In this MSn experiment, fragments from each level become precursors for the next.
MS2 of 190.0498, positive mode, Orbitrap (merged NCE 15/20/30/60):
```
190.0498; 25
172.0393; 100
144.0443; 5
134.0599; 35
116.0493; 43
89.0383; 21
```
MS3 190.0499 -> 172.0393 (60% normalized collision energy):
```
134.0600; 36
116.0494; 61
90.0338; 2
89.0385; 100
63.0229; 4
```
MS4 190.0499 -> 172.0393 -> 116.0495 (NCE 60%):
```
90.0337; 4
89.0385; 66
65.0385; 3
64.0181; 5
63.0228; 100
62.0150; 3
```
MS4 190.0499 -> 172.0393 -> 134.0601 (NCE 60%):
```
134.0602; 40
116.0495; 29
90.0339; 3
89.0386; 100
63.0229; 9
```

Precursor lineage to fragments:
C10H8NO3+ -(H2O)-> C10H6NO2+ -(C2O2)-> C8H6N+
Precursor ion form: [M+H]+
What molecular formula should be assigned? C10H7NO3
Report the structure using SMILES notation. O=C(O)c1ccc2cccnc2c1O
